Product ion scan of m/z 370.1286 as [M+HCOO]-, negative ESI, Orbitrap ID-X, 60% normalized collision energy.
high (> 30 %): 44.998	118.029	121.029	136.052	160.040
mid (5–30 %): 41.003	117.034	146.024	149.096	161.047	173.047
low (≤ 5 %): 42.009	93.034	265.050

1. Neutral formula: C19H19NO4
2. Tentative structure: c1(OC)ccc(CCNc2cc(=O)oc3ccccc23)cc1OC
